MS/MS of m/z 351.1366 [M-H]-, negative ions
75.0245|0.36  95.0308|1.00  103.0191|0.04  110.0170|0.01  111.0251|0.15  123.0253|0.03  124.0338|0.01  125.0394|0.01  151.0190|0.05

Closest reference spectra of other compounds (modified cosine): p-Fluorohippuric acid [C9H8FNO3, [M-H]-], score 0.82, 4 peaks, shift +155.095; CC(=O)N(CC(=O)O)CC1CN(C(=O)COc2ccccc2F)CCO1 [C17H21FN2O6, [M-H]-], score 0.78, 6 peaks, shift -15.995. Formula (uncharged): C17H21FN2O5. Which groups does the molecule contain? carboxylic acid; amide; methoxy; tertiary amine; benzene ring; piperazine; aryl fluoride. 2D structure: COc1cccc(F)c1C(=O)N1CCN(C2(C(=O)O)CCOC2)CC1. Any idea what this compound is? 3-[4-(2-fluoro-6-methoxybenzoyl)piperazin-1-yl]oxolane-3-carboxylic acid. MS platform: Bruker timsTOF Pro 2. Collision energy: 60 eV. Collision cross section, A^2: 179.9.
